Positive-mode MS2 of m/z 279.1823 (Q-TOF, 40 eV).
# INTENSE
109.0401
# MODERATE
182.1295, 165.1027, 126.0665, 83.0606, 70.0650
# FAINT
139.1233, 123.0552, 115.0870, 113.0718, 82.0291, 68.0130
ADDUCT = [M+H]+
FORMULA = C14H22N4O2
FRAGMENTS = 182.1295 C9H16N3O+, 165.1027 C9H13N2O+, 139.1233 C8H15N2+, 126.0665 C5H8N3O+, 115.0870 C5H11N2O+, 109.0401 C5H5N2O+, 83.0606 C4H7N2+, 70.0650 C4H8N+
GROUPS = amide; lactam; pyrazole
NAME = 1-butyl-3-methyl-N-[(3S)-2-oxopiperidin-3-yl]-1H-pyrazole-4-carboxamide
SMILES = CCCCn1cc(C(=O)NC2CCCNC2=O)c(C)n1
